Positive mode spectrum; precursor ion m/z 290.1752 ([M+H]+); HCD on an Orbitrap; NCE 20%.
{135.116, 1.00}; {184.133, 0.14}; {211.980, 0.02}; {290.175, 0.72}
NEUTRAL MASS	289.1678
FORMULA	C17H23NO3
FRAGMENTS	135.116 C10H15+
GROUPS	amide, methoxy, furan
SMILES	COCc1ccc(C(=O)NC23CC4CC(CC(C4)C2)C3)o1
